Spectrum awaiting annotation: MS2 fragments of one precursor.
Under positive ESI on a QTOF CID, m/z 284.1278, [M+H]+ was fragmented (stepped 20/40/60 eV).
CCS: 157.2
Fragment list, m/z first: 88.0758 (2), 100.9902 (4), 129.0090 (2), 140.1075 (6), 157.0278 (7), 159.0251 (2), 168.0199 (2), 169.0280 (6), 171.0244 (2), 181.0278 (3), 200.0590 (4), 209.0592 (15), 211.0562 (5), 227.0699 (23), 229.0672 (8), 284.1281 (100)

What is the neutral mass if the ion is [M+H]+? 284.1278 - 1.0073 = 283.1205 Da.
Accurate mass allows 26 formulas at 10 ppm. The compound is C12H18ClN5O (+1.9 ppm, 6 rings plus double bonds).
Peak-by-peak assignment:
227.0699 C9H12ClN4O+, loss of C3H7N
209.0592 C9H10ClN4+, loss of C3H9NO
169.0280 C6H6ClN4+, loss of C6H13NO
157.0278 C5H6ClN4+, loss of C7H13NO
140.1075 C8H14NO+, loss of C4H5ClN4
Proposed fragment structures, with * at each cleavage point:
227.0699 *OC1CCN(c2ncnc(N)c2Cl)CC1*
209.0592 *C1CCN(c2ncnc(N)c2Cl)CC1*
140.1075 *CCC1OCCN(C)C1C*
Verdict: n1cnc(N)c(Cl)c1N1CCC2OCCN(C)C2C1 (formula C12H18ClN5O).
